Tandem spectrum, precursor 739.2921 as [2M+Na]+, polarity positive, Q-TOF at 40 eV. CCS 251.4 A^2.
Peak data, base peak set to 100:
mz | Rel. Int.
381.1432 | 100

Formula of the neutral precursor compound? C19H22N2O5
Composition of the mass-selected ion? C38H44N4NaO10+
Fragment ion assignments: 381.1432 C19H22N2NaO5+
Degree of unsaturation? 10
